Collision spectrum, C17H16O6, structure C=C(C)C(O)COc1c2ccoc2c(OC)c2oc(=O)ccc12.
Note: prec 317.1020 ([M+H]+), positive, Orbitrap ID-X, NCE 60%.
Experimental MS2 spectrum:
strong (>30%): 160.015 175.039 188.011 203.034 218.021
medium (5-30%): 65.039 67.054 89.038 91.054 109.028 117.034 119.049 134.036 143.013 145.028 147.044 159.044 162.031 173.024 231.029
